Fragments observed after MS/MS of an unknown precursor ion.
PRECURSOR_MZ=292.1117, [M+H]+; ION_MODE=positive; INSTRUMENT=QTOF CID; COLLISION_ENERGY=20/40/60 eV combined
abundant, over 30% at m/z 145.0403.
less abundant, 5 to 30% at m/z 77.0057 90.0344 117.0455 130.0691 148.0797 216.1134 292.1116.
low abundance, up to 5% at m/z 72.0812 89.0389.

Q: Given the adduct [M+H]+, what is the neutral mass? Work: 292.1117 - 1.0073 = 291.1044 Da.
Neutral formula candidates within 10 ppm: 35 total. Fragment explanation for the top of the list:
C12H11F2N7 +0.1 ppm, 90%
C14H17N3O2S +0.9 ppm, 100%
C9H18ClN7S +3.9 ppm, 95%
C12H22NO3PS -4.7 ppm, 100%
C13H22ClNO2S -5.3 ppm, 89%
Parsimony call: C14H17N3O2S (+0.9 ppm, RDBE 8) beats C12H22NO3PS, which covers the fragments equally but needs more heteroatom kinds.
Fragment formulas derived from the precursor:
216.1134 C12H14N3O+, loss of C2H4OS
148.0797 C6H14NOS+, loss of C8H4N2O
145.0403 C8H5N2O+, loss of C6H13NOS
130.0691 C6H12NS+, loss of C8H6N2O2
117.0455 C7H5N2+, loss of C7H13NO2S
77.0057 C2H5OS+, loss of C12H13N3O
72.0812 C4H10N+, loss of C10H8N2O2S
Fragment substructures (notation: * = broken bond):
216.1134 *N(CC(*)(C)C)C(=O)c1n[nH]c2ccccc12
148.0797 *N1CCS(=O)C(C)(C)C1
145.0403 *C(=O)c1n[nH]c2ccccc12
117.0455 *c1n[nH]c2ccccc12
Solution: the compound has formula C14H17N3O2S and SMILES CC1(C)CN(C(=O)c2n[nH]c3ccccc23)CCS1=O.
